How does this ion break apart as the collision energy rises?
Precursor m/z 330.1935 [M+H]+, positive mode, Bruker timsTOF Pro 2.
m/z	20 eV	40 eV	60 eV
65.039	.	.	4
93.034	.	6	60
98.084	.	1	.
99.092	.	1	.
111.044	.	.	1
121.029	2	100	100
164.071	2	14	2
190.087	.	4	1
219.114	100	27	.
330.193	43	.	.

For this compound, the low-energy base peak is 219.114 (C12H15N2O2+) and the high-energy base peak is 121.029 (C7H5O2+).
1. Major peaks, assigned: 219.114 C12H15N2O2+, 164.071 C9H10NO2+, 121.029 C7H5O2+, 93.034 C6H5O+
2. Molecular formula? C17H23N5O2
3. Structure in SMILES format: CCn1c(C)nnc1CN1CCN(C(=O)c2cccc(O)c2)CC1
4. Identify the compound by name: 3-{4-[(4-ethyl-5-methyl-4H-1,2,4-triazol-3-yl)methyl]piperazine-1-carbonyl}phenol
